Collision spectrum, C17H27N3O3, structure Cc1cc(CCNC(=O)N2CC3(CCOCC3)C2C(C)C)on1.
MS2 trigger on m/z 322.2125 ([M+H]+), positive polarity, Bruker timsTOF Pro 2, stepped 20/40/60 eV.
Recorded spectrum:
{"msms": {"81.0709": [26, "C6H9+"], "93.0711": [22, "C7H9+"], "97.0658": [29, "C6H9O+"], "98.0610": [43, "C5H8NO+"], "107.0865": [28, "C8H11+"], "109.1020": [76, "C8H13+"], "110.0612": [187, "C6H8NO+"], "127.0874": [129, "C6H11N2O+"], "153.0667": [999, "C7H9N2O2+"], "153.1282": [34, "C10H17O+"], "170.0940": [24, "C7H12N3O2+"], "170.1548": [427, "C10H20NO+"], "182.0932": [49, "C8H12N3O2+"], "196.1338": [56, "C11H18NO2+"], "213.1605": [42, "C11H21N2O2+"], "322.2133": [273, "C17H28N3O3+"]}}
CCS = 176.8
